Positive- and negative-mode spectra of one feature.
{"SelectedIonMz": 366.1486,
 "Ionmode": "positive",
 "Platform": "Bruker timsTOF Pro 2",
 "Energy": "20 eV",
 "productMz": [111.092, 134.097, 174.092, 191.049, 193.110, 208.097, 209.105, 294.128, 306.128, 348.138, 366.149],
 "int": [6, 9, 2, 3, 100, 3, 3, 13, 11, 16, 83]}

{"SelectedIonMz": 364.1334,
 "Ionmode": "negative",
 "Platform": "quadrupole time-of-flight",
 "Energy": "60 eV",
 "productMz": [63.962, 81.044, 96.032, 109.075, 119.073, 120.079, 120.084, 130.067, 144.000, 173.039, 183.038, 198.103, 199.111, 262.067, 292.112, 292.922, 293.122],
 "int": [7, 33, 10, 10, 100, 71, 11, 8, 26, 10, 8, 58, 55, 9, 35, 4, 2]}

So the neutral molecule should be 365.1413 from 366.1486 as [M+H]+; 365.1407 from 364.1334 as [M-H]-.
{"formula": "C17H23N3O4S", "fragments": "from the [M+H]+ precursor, 348.138 C17H22N3O3S+, 306.128 C15H20N3O2S+, 294.128 C14H20N3O2S+, 193.110 C11H15NO2+, 134.097 C9H12N+", "smiles": "CCn1cc(S(=O)(=O)N(CCC(=O)O)c2cc(C)cc(C)c2)nc1C"}
